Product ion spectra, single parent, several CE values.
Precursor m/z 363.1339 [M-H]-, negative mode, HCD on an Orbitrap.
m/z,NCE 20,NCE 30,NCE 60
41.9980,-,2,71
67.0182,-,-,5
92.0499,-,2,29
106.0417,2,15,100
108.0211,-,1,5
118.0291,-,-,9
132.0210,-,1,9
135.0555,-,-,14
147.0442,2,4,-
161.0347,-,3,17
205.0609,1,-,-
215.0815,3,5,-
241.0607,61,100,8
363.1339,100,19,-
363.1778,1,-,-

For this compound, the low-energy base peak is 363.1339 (C21H19N2O4-) and the high-energy base peak is 106.0417 (C7H6O-).
- Note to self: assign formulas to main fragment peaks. 241.0607 C13H9N2O3-; 161.0347 C8H5N2O2-; 135.0555 C7H7N2O-; 106.0417 C7H6O-; 92.0499 C6H6N-; 41.9980 CNO-
- Write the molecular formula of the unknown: C21H20N2O4
- State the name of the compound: N-(2-furylmethyl)-3-{[(4-methoxyphenyl)acetyl]amino}benzamide
- Inferred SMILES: COc1ccc(CC(=O)Nc2cccc(C(=O)NCc3ccco3)c2)cc1
